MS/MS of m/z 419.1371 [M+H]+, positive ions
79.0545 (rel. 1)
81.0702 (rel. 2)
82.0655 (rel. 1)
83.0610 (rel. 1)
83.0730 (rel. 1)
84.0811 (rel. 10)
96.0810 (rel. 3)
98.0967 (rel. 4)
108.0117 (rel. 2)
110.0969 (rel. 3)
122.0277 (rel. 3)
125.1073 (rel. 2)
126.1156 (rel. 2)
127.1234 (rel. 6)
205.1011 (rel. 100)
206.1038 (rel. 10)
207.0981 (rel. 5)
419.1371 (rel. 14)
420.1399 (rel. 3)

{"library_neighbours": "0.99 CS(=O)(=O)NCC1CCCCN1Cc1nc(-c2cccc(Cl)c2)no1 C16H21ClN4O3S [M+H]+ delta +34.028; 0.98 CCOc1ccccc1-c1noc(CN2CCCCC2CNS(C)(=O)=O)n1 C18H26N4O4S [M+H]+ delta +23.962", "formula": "C17H21F3N4O3S", "precursor_ion": "C17H22F3N4O3S+", "diagnostic_ions": "84.0811 = tetrahydropyridinium (piperidine type)", "rdbe": "8", "smiles": "CS(=O)(=O)NCC1CCCCN1Cc1nc(-c2cccc(C(F)(F)F)c2)no1", "instrument": "Bruker timsTOF Pro 2", "collision_energy": "stepped 20/40/60 eV", "ccs": "194.8"}
